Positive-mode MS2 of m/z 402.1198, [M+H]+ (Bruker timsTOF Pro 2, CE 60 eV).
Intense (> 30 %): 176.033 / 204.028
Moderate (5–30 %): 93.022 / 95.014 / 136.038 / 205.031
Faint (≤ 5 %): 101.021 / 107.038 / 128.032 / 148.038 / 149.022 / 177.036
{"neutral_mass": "401.1118", "formula": "C18H19ClF3N3O2", "rdbe": "9", "smiles": "C(Oc1ccc(C(=O)NCC(c2ccccc2Cl)N(C)C)cn1)C(F)(F)F", "name": "N-[2-(2-chlorophenyl)-2-(dimethylamino)ethyl]-6-(2,2,2-trifluoroethoxy)pyridine-3-carboxamide"}
